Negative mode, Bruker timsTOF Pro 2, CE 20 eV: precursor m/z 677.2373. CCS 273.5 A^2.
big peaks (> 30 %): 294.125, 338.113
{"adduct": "[2M-H]-", "formula": "C18H17N3O4", "smiles": "CCn1cc(C(=O)Nc2ccc3oc(C(=O)O)cc3c2)c(C2CC2)n1"}
